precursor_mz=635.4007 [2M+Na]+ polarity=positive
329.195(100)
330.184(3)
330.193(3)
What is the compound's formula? C16H26N4O2
Ion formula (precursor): C32H52N8NaO4+
Fragmentation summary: 329.195 C16H26N4NaO2+
Instrument: Bruker timsTOF Pro 2
Which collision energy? 40 eV
CCS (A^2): 262.4
